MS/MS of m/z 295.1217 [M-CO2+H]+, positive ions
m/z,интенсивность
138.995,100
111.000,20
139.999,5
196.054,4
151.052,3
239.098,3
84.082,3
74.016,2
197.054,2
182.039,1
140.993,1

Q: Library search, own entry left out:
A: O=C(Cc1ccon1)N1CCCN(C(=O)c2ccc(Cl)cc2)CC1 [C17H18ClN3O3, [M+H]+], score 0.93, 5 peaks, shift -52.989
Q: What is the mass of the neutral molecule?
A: 338.1033
Q: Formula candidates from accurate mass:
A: C16H25Cl2FS (+1.3 ppm), C16H19ClN2O4 (+2.7 ppm), C15H19N2O5P (+3.2 ppm); 83 CHNOPSFCl formulas within 10 ppm
Q: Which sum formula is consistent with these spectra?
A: C16H19ClN2O4
Q: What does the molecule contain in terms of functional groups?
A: carboxylic acid; amide; benzene ring; aryl chloride
Q: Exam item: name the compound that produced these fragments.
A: 3-[4-(2-chlorobenzoyl)-1,4-diazepan-1-yl]-2-methyl-3-oxopropanoic acid
Q: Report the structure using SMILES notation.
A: CC(C(=O)O)C(=O)N1CCCN(C(=O)c2ccccc2Cl)CC1
Q: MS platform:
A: Bruker timsTOF Pro 2
Q: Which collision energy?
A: 40 eV
Q: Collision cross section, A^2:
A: 160.3
